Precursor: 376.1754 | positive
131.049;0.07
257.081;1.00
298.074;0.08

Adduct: [M+NH4]+
Neutral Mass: 358.1416
Candidate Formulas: C20H22O6 (-0.2 ppm), C15H29Cl2FN2S (+0.9 ppm), C14H23FN6S2 (+1.7 ppm), C11H16F2N10O2 (-2.8 ppm), C10H24Cl2N8O2 (+4.6 ppm); 41 CHNOPSFCl formulas within 5 ppm
Formula: C20H22O6
Groups: ester; methoxy; benzene ring
Smiles: O(C)c1ccc2ccc(=O)oc2c1C1OCC(=C)C1OC(=O)CC(C)C
Instrument: Orbitrap ID-X
Collision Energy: NCE 15/20/60 merged
